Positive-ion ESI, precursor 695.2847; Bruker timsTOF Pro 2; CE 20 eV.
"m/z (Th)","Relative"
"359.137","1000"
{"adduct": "[2M+Na]+", "formula": "C20H20N2O3", "fragments": "359.137 C20H20N2NaO3+", "rdbe": "12"}
